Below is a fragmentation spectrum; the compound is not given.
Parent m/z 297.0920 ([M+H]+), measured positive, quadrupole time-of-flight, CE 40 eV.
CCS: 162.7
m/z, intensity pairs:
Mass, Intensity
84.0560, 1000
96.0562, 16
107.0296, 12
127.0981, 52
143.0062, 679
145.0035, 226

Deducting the [M+H]+ adduct from the precursor gives 297.0920 - 1.0073 = 296.0847 Da.
Mass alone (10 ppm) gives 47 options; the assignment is C13H14ClFN4O, error +2.4 ppm, RDBE 8.
MS2 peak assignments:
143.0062 C7H5ClF+, loss of C6H10N4O
127.0981 C5H11N4+, loss of C8H4ClFO
84.0560 C3H6N3+, loss of C10H9ClFNO
The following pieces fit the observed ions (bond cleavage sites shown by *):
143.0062 *Cc1c(F)cccc1Cl
127.0981 *N(C)Cc1ncnn1C
84.0560 *c1ncnn1C
Name: 2-(2-chloro-6-fluorophenyl)-N-methyl-N-[(1-methyl-1H-1,2,4-triazol-5-yl)methyl]acetamide; Formula: C13H14ClFN4O; SMILES: CN(Cc1ncnn1C)C(=O)Cc1c(F)cccc1Cl
